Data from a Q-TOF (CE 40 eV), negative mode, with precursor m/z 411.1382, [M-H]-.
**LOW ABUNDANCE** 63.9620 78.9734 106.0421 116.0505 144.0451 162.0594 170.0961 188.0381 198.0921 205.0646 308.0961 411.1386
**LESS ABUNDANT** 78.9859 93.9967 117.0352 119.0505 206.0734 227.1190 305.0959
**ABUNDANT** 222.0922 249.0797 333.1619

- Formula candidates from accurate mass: C22H24N2O4S (-0.5 ppm), C16H27Cl2F5N2 (-4.0 ppm), C19H25ClF4O3 (+6.4 ppm), C19H28N2O4S2 (-8.7 ppm), C13H27F3N2O7S (-8.8 ppm); 176 CHNOPSFCl formulas within 10 ppm
- Which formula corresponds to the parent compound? C22H24N2O4S
- Give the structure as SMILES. CS(=O)(=O)N1CCC(C(=O)NC(c2ccccc2)c2cc3ccccc3o2)CC1
